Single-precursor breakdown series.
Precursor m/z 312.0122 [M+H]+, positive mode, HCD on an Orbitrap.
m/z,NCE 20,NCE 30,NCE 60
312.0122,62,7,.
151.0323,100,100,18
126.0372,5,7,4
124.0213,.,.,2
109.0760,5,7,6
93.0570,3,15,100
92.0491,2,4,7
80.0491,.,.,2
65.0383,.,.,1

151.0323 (C7H7N2S+) dominates at low energy and 93.0570 (C6H7N+) at high energy.
{"formula": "C13H11Cl2N3S", "smiles": "SC(=NCc1cccnc1)Nc1ccc(Cl)c(Cl)c1"}
